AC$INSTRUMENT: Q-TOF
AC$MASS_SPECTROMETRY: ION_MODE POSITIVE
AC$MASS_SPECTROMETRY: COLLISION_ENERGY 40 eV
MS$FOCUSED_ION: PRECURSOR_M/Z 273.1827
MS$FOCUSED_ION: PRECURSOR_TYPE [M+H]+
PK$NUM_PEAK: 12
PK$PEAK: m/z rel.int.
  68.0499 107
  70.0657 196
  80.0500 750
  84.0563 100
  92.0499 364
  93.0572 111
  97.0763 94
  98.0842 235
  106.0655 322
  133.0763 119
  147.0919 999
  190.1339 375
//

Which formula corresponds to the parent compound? C14H20N6. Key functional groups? tertiary amine, pyridine, piperazine. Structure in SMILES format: Cn1nncc1CN1CCN(Cc2ccncc2)CC1. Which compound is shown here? 1-[(1-methyl-1H-1,2,3-triazol-5-yl)methyl]-4-[(pyridin-4-yl)methyl]piperazine.
